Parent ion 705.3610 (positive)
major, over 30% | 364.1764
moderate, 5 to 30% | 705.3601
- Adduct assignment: [2M+Na]+
- What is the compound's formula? C18H23N5O2
- MS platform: Bruker timsTOF Pro 2
- Energy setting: 20 eV
- Collision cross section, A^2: 270.6
